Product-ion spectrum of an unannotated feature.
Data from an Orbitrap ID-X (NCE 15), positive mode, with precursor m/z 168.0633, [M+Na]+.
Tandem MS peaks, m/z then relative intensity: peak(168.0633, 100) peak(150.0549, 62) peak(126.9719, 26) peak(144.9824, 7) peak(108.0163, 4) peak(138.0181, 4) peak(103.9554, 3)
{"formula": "C6H11NO3", "name": "4-Acetamidobutyric acid", "smiles": "C(CNC(C)=O)CC(=O)O", "main_genus": "Homo"}
